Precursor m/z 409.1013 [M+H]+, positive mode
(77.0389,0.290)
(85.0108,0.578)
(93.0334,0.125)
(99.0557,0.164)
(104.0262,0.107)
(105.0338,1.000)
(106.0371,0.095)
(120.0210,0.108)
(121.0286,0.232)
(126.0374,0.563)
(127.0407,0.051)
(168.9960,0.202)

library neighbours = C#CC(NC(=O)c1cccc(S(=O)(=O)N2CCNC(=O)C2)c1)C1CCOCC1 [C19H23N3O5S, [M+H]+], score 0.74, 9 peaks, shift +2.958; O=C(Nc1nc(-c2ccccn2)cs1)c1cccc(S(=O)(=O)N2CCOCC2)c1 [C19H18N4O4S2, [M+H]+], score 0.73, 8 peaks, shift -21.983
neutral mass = 408.0926
candidate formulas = C17H26ClO5PS (+3.2 ppm), C17H20N4O4S2 (+3.5 ppm), C17H15ClF2N6O2 (+6.7 ppm), C15H25F4O2PS2 (-7.2 ppm); 230 CHNOPSFCl formulas within 10 ppm
formula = C17H20N4O4S2
rdbe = 10
smiles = Cc1nc(CCNC(=O)c2cccc(S(=O)(=O)N3CCNC(=O)C3)c2)cs1
instrument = Bruker timsTOF Pro 2
collision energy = 60 eV
ccs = 192.6
